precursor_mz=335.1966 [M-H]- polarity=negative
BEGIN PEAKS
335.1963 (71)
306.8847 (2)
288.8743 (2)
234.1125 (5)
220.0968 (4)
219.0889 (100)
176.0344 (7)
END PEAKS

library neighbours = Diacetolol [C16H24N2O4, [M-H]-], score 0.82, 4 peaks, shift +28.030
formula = C18H28N2O4
precursor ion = C18H27N2O4-
fragments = 234.1125 C13H16NO3-; 220.0968 C12H14NO3-; 219.0889 C12H13NO3-; 176.0344 C9H6NO3-
class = Organooxygen compounds / Carbonyl compounds
smiles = CCCC(=O)Nc1ccc(OCC(O)CNC(C)C)c(C(C)=O)c1
name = acebutolol
instrument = Orbitrap ID-X
collision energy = NCE 20%
